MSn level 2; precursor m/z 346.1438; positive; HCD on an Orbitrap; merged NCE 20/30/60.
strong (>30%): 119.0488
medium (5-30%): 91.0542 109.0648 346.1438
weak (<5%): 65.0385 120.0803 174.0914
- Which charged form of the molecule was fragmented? [M+H]+
- Proposed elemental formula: C22H19NO3
- Product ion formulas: 119.0488 C8H7O+, 109.0648 C7H9O+, 91.0542 C7H7+
- What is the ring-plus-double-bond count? 14
- Deduced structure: Cc1cccc(C(=O)Nc2cccc(OC(=O)c3cccc(C)c3)c2)c1
- So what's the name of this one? 3-[(3-methylbenzoyl)amino]phenyl 3-methylbenzoate
